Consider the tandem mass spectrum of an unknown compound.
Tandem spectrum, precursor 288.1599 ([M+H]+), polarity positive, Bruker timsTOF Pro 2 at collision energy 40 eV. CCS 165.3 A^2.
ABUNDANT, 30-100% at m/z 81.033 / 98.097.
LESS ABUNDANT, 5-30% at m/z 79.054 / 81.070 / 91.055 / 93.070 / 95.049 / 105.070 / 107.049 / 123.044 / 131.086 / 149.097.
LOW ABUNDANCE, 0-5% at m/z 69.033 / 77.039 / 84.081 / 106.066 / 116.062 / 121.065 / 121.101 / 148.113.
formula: C17H21NO3
smiles: CC1CCN(C(=O)CCc2ccco2)C(c2ccco2)C1
